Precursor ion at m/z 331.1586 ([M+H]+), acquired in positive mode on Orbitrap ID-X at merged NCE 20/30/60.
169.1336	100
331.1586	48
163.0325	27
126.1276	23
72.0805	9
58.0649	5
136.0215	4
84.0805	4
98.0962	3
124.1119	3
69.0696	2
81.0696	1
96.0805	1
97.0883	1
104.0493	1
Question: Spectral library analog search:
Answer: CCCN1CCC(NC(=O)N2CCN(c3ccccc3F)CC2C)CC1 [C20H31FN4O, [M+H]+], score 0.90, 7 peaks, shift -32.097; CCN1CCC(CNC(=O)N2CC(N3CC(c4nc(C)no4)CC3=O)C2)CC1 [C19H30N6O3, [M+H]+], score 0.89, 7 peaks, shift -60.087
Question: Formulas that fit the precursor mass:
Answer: C17H22N4OS (-0.3 ppm), C16H24ClFN2O2 (+0.9 ppm), C13H25ClF2N2O3 (-2.6 ppm), C14H20F2N4O3 (+3.0 ppm), C12H26O10 (-3.9 ppm); 24 CHNOPSFCl formulas within 5 ppm
Question: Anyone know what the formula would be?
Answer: C17H22N4OS
Question: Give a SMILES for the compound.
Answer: n1c(-c2ccccc2)nsc1C(=O)NCC1CCN(CC)CC1
